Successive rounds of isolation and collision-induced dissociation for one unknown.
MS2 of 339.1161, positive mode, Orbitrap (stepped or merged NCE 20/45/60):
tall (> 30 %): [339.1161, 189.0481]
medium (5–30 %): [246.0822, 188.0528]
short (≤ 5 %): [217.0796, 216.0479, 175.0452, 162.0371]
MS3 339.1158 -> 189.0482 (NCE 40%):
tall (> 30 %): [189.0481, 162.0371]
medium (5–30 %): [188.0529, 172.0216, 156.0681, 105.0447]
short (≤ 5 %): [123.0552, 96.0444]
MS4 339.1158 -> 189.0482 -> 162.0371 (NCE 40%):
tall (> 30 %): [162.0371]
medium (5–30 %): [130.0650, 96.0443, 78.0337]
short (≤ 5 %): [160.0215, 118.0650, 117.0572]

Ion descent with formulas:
C19H19N2O2S+ -(C9H10O2)-> C10H9N2S+ -(CHN)-> C9H8NS+
Question: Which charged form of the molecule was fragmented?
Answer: [M+H]+
Question: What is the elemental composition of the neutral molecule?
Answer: C19H18N2O2S
Question: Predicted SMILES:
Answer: CC(Oc1ccccc1)C(=O)NCc1ccnc(-c2ccsc2)c1
